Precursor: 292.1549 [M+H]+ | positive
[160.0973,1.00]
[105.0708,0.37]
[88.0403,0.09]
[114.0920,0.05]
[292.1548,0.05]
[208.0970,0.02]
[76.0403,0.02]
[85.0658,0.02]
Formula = C16H21NO4
Fragments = 160.0973 C7H14NO3+, 105.0708 C8H9+, 88.0403 C3H6NO2+
Smiles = c1c(C)cccc1CC(=O)N(CC(=O)O)C1CCOCC1
Instrument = Bruker timsTOF Pro 2
Collision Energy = 20 eV
Ccs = 167.7
